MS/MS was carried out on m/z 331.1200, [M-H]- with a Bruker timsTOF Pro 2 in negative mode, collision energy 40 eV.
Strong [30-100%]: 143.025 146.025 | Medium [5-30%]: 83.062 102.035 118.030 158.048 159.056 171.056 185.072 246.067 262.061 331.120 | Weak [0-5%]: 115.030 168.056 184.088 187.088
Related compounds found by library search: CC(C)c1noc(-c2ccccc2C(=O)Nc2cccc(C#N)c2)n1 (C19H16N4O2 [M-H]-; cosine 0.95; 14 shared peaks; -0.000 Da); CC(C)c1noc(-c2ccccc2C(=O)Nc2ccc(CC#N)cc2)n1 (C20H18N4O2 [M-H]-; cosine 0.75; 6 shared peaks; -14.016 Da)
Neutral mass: 332.1273
Based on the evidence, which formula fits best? C19H16N4O2
Which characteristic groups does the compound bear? amide, nitrile, benzene ring
Name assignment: N-(4-cyanophenyl)-2-[3-(propan-2-yl)-1,2,4-oxadiazol-5-yl]benzamide
Give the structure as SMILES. CC(C)c1noc(-c2ccccc2C(=O)Nc2ccc(C#N)cc2)n1
